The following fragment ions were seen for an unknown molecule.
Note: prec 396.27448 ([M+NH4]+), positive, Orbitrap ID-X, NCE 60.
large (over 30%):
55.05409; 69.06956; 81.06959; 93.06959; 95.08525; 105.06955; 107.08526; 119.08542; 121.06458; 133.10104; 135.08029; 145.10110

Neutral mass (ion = [M+NH4]+): 396.27448 - 18.0338 = 378.2407 Da.
The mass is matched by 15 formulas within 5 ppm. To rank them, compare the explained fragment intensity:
C22H34O5 +0.1 ppm, 100%
C23H30N4O -3.5 ppm, 100%
C23H35FOS +3.7 ppm, 100%
C16H27FN10 +0.6 ppm, 84%
C23H38S2 -2.2 ppm, 84%
Coverage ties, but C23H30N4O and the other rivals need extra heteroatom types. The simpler C22H34O5 is right (+0.1 ppm; RDBE 6).
Product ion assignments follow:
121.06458 C8H9O+, loss of C14H29NO4
119.08542 C9H11+, loss of C13H27NO5
107.08526 C8H11+, loss of C14H27NO5
105.06955 C8H9+, loss of C14H29NO5
95.08525 C7H11+, loss of C15H27NO5
93.06959 C7H9+, loss of C15H29NO5
81.06959 C6H9+, loss of C16H29NO5
69.06956 C5H9+, loss of C17H29NO5; prenyl cation
55.05409 C4H7+, loss of C18H31NO5
The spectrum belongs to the C22H34O5 compound CC(=O)OCC1=CC(=O)CC2C1(C)CCC(C)C2(C)CCC(C)CC(=O)O.
What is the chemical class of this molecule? Lipids and lipid-like molecules > Prenol lipids > Diterpenoids
